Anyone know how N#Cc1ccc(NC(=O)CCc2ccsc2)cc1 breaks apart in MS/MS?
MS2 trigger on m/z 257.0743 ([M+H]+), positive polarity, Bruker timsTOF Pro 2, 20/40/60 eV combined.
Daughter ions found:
89.0381 6%, 97.0114 100% <C5H5S+>, 111.0252 25% <C6H7S+>,
113.0254 9% <C8H3N+>, 119.0590 9% <C7H7N2+>, 139.0225 5%
CCS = 162.5
